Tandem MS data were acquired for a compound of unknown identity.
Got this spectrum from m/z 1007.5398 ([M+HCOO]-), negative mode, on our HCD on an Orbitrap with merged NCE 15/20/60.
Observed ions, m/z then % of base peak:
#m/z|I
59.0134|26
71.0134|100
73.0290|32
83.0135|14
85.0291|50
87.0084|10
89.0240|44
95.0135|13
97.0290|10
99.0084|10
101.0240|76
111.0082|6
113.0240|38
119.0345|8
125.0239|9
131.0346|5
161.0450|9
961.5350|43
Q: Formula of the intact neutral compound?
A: C48H82O19
Q: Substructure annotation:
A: alcohol; glycoside; steroid-type tetracycle
Q: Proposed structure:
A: CC(CCC(OC1OC(COC2OC(CO)C(O)C(O)C2O)C(O)C(O)C1O)C(C)(C)O)C1CCC2(C)C3CC=C4C(CCC(OC5OC(CO)C(O)C(O)C5O)C4(C)C)C3(C)C(O)CC12C
Q: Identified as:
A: Mogroside III
Q: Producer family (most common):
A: Cucurbitaceae
